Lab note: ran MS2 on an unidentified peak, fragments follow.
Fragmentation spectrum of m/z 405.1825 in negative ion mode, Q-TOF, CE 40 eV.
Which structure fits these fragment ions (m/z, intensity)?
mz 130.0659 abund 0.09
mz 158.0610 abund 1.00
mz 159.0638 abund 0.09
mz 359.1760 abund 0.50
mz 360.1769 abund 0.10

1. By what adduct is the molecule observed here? [M+HCOO]-
2. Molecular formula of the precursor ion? C24H25N2O4-
3. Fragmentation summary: 359.1760 C23H23N2O2-; 158.0610 C10H8NO-; 130.0659 C9H8N-
4. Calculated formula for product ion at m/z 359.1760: C23H23N2O2-
5. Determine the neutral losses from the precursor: CH2O2 (formic acid from the adduct) to 359.1760
6. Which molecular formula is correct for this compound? C23H24N2O2
7. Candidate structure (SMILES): c1ccc2c(C(=O)NC3(c4cccc(C)c4)CCCC3)cn(C)c(=O)c2c1
